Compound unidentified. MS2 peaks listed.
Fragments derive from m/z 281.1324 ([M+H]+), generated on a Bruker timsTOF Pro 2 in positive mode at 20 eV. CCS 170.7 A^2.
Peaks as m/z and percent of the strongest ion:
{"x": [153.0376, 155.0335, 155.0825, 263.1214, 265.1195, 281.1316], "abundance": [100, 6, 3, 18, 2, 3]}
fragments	263.1214 C14H19N2OS+; 153.0376 C8H9OS+
formula	C14H20N2O2S
rdbe	6
groups	amide, lactam, thiophene
smiles	CCc1sc(C(=O)NC2CCNC(=O)CC2)cc1C
name	5-ethyl-4-methyl-N-(7-oxoazepan-4-yl)thiophene-2-carboxamide
